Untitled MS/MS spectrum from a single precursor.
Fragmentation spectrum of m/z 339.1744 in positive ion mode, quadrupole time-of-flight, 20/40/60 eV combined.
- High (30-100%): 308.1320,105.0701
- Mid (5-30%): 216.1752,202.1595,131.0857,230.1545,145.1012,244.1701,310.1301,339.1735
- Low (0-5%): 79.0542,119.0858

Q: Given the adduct [M+H]+, what is the neutral mass? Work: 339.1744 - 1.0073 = 338.1671 Da.
Considering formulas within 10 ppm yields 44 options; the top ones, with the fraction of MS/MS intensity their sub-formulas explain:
C17H24ClFN4 -0.7 ppm, 97%
C15H20F2N6O +1.4 ppm, 97%
C12H21F3N6O2 -2.0 ppm, 88%
C17H26N2O3S +2.1 ppm, 97%
The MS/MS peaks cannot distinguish C17H26N2O3S from C17H24ClFN4. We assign C17H26N2O3S (+2.1 ppm error, RDBE 6).
Annotated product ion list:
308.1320 C16H22NO3S+, loss of methylamine (CH5N)
216.1752 C15H22N+, loss of C2H5NO3S
202.1595 C14H20N+, loss of C3H7NO3S
131.0857 C10H11+, loss of C7H16N2O3S
105.0701 C8H9+, loss of C9H18N2O3S
What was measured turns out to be CNS(=O)(=O)CC(=O)N1CCC(CCc2ccc(C)cc2)CC1, i.e. C17H26N2O3S.
